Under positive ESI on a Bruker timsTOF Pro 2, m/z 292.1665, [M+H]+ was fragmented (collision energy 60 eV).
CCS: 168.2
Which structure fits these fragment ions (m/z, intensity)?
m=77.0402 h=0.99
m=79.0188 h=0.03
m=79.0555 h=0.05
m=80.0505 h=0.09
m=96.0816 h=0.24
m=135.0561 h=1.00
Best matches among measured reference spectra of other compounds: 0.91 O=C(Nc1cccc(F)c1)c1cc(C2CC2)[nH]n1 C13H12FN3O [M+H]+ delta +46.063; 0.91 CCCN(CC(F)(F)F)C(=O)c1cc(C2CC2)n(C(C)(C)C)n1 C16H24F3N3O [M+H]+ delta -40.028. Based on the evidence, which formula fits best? C15H21N3O3. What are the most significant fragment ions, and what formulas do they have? 135.0561 C7H7N2O+; 96.0816 C6H10N+; 77.0402 C6H5+. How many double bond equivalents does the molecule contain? 7. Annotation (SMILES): C(CC1CCCN(C(=O)c2cc(C3CC3)[nH]n2)C1)C(=O)O. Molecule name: 3-[1-(5-cyclopropyl-1H-pyrazole-3-carbonyl)piperidin-3-yl]propanoic acid.
